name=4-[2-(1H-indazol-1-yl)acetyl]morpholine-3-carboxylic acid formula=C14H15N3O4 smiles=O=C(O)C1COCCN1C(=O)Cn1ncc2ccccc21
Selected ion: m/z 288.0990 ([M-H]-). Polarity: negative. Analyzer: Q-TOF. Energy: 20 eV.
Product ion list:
strong (>30%): 175.0520
medium (5-30%): 131.0620 [C8H7N2-] 130.0515 [C5H8NO3-]
weak (<5%): 244.1102 [C13H14N3O2-] 288.1001 [C14H14N3O4-]
